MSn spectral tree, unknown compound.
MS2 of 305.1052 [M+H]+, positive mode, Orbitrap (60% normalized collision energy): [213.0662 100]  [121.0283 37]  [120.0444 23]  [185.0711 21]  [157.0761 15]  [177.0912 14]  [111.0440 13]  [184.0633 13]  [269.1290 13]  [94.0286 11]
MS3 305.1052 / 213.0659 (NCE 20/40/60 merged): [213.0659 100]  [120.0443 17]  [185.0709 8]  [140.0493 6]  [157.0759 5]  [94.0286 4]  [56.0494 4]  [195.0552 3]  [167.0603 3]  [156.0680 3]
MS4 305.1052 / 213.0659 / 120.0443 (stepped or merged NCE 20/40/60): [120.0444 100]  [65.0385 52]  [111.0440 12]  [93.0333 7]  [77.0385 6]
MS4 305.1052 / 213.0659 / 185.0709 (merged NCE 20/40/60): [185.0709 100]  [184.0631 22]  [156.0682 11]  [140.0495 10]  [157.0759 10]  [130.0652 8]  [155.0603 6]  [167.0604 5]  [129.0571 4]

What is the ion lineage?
C16H18ClN2O2+, minus C4H9Cl gives C12H9N2O2+, minus C5H3NO gives C7H6NO+
C16H18ClN2O2+, minus C4H9Cl gives C12H9N2O2+, minus CO gives C11H9N2O+
Formula: C16H17ClN2O2
Smiles: CCCCOc1cccc(C(=O)Nc2cccnc2Cl)c1
